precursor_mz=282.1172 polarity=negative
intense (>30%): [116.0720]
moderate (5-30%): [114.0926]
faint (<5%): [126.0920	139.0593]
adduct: [M-H]-
neutral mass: 283.1242
formula: C14H21NO3S
rdbe: 5
name: 3-methyl-2-[4-(5-methylthiophen-2-yl)butanamido]butanoic acid
smiles: C(=O)(CCCc1ccc(C)s1)NC(C(=O)O)C(C)C
instrument: Bruker timsTOF Pro 2
collision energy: 40 eV
ccs: 174.2
